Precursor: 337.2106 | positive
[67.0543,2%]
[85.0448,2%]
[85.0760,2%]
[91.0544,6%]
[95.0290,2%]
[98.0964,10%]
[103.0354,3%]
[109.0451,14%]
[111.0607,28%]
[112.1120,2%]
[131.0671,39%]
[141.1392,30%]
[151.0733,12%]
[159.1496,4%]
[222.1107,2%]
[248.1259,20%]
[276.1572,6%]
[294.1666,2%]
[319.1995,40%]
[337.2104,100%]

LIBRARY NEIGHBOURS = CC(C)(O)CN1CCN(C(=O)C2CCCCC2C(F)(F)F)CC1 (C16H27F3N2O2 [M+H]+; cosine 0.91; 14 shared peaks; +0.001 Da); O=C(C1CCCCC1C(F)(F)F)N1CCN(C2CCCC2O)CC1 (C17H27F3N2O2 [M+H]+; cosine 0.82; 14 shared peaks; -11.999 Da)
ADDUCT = [M+H]+
CANDIDATE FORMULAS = C16H27F3N2O2 (+2.6 ppm), C21H30ClF (+3.9 ppm), C13H28N4O6 (+7.3 ppm); 26 CHNOPSFCl formulas within 10 ppm
FORMULA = C16H27F3N2O2
NEUTRAL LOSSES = H2O (water) to 319.1995
SMILES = C(N1CCN(C(=O)C2CCCC(C(F)(F)F)C2)CC1)C(C)(C)O
INSTRUMENT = Bruker timsTOF Pro 2
COLLISION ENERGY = stepped 20/40/60 eV
CCS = 184.9
